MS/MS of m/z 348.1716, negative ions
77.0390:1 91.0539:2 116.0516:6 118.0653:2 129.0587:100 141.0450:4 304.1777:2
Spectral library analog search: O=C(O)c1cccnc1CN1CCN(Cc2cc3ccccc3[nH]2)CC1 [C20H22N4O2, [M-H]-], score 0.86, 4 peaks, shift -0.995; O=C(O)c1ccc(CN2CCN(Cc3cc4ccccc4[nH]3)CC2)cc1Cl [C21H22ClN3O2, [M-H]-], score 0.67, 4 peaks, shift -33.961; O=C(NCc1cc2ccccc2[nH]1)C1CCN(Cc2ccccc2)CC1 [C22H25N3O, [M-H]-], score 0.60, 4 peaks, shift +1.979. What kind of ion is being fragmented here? [M-H]-. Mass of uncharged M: 349.1790. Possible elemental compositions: C21H23N3O2 (-0.4 ppm), C18H27ClF3N (+1.3 ppm), C15H28ClF4NO (-1.9 ppm), C16H29ClFN3S (+9.7 ppm); 37 CHNOPSFCl formulas within 10 ppm. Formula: C21H23N3O2. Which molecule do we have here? 2-({4-[(1H-indol-2-yl)methyl]piperazin-1-yl}methyl)benzoic acid. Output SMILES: O=C(O)c1ccccc1CN1CCN(Cc2cc3ccccc3[nH]2)CC1. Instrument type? Bruker timsTOF Pro 2. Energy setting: 60 eV. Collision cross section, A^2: 183.4.
